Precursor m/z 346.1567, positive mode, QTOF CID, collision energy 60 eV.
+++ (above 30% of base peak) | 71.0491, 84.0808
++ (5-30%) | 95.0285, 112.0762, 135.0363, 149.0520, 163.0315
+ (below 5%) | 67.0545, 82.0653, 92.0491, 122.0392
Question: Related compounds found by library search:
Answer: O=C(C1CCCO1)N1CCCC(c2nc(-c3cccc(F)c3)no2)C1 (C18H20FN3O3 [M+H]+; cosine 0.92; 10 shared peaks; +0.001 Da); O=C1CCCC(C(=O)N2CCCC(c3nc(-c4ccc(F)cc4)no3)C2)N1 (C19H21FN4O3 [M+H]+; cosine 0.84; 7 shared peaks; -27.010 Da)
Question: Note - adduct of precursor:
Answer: [M+H]+
Question: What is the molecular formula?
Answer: C18H20FN3O3
Question: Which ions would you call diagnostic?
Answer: 84.0808 = tetrahydropyridinium (piperidine type)
Question: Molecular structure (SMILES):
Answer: O=C(C1CCCO1)N1CCCC(c2nc(-c3ccc(F)cc3)no2)C1
